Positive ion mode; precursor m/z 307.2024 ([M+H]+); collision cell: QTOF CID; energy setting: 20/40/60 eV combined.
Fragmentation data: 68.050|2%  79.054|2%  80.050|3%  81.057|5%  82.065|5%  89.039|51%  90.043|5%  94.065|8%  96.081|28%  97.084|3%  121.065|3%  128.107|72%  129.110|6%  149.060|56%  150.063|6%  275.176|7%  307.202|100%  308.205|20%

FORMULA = C17H26N2O3
SMILES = C1(OC)CC(CN(C)C(=O)c2ccc(COC)cc2)N(C)C1
NAME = N-{[(2S,4S)-4-methoxy-1-methylpyrrolidin-2-yl]methyl}-4-(methoxymethyl)-N-methylbenzamide
